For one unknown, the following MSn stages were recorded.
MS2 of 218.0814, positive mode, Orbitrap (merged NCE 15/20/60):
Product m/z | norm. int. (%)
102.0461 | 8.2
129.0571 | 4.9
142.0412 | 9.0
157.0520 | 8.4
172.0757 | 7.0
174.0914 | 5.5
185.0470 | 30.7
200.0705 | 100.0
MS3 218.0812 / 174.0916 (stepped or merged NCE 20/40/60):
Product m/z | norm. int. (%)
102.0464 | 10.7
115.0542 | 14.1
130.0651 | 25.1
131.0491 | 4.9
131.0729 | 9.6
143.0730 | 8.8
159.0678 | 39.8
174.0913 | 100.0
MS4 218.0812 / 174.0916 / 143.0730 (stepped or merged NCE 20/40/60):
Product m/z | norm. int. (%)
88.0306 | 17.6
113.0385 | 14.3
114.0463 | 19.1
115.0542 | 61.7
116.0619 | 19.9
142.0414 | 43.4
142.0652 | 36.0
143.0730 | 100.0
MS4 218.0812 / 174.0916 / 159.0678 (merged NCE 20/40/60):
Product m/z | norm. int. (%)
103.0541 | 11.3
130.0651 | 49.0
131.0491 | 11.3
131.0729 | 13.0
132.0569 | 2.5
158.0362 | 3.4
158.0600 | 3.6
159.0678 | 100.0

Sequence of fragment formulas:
C12H12NO3+, minus CO2 gives C11H12NO+, minus CH3O gives C10H9N+
C12H12NO3+, minus CO2 gives C11H12NO+, minus CH3 gives C10H9NO+
ADDUCT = [M+H]+
FORMULA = C12H11NO3
NAME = 4-(2-methoxyphenyl)-1H-pyrrole-3-carboxylic acid
SMILES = COc1ccccc1-c1c[nH]cc1C(=O)O
